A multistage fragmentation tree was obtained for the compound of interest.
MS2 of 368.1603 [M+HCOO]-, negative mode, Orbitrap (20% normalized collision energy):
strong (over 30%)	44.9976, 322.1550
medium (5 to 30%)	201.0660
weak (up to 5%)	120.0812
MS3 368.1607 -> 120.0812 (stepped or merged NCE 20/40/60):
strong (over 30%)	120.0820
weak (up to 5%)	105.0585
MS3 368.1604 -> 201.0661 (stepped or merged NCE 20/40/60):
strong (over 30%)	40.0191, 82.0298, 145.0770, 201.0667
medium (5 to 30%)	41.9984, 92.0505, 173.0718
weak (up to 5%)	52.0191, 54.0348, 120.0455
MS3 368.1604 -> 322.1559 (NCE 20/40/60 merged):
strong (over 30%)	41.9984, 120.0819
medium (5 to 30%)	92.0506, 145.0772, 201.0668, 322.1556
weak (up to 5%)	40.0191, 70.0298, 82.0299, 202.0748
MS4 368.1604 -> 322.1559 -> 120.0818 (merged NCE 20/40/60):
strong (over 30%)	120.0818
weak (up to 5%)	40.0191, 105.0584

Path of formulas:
C20H22N3O4- -(C12H12N2O4)-> C8H10N-
C20H22N3O4- -(C9H13NO2)-> C11H9N2O2-
C20H22N3O4- -(CH2O2)-> C19H20N3O2- -(C11H10N2O2)-> C8H10N-
{"formula": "C19H21N3O2", "name": "1-(3,5-DIMETHYLPHENYL)-3-(2-OXO-1-PHENYLPYRROLIDIN-3-YL)UREA", "smiles": "Cc1cc(C)cc(NC(=O)NC2CCN(c3ccccc3)C2=O)c1"}
